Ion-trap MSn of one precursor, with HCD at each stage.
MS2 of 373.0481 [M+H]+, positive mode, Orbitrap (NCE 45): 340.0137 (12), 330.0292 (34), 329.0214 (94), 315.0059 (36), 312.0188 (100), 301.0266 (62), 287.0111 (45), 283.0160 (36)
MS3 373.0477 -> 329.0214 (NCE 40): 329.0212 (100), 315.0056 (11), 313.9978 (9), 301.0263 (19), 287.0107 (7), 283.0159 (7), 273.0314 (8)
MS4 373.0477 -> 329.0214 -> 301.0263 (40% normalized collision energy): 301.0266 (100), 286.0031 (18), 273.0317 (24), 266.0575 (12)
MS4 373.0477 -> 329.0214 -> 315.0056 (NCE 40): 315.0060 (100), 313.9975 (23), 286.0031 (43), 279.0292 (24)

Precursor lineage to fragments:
C19H14ClO6+ -(C2H4O)-> C17H10ClO5+ -(CO)-> C16H10ClO4+
C19H14ClO6+ -(C2H4O)-> C17H10ClO5+ -(CH2)-> C16H8ClO5+
What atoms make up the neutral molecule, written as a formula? C19H13ClO6
Biosynthetic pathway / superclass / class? Polyketides; Xanthones
Elucidated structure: c12c(OC)c3c(cc1oc1ccc(Cl)c(OC)c1c2=O)OC1OC=CC31
Best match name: Austocystin A
